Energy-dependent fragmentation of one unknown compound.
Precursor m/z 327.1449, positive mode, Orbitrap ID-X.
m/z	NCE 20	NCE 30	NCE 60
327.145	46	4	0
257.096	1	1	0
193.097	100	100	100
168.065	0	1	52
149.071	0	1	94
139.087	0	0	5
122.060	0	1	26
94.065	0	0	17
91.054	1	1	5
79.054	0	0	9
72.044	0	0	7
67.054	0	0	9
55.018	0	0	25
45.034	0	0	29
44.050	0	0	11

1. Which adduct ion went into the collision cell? [M+H]+
2. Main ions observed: 193.097 C10H13N2O2+; 149.071 C8H9N2O+; 122.060 C7H8NO+; 94.065 C6H8N+; 55.018 C3H3O+; 44.050 C2H6N+
3. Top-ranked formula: C17H18N4O3
4. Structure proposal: O=C(NCCn1cc(-c2ccoc2)cn1)c1noc2c1CCCC2
